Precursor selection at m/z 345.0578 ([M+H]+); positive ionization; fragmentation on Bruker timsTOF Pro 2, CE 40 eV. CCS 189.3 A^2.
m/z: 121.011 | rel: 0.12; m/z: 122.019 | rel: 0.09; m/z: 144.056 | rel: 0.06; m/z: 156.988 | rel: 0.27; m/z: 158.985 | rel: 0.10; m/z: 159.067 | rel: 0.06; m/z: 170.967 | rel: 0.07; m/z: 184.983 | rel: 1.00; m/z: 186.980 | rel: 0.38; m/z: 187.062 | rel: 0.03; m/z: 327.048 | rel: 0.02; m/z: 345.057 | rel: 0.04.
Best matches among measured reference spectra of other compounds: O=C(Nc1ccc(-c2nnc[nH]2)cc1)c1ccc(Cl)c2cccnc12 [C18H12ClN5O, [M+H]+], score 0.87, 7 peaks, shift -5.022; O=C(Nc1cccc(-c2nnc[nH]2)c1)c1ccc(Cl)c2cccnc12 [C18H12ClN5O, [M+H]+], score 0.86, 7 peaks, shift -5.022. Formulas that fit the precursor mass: C19H14F2S2 (+0.1 ppm), C16H13ClN4OS (+1.9 ppm), C9H15F2N4O4PS (-4.2 ppm); 128 CHNOPSFCl formulas within 10 ppm. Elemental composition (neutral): C16H13ClN4OS. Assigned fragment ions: 187.062 C9H7N4O+, 184.983 C8H6ClOS+, 170.967 C7H4ClOS+, 159.067 C8H7N4+, 156.988 C7H6ClS+, 144.056 C8H6N3+, 122.019 C7H6S+, 121.011 C7H5S+. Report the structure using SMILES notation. CSc1ccc(Cl)c(C(=O)Nc2cccc(-c3nnc[nH]3)c2)c1.
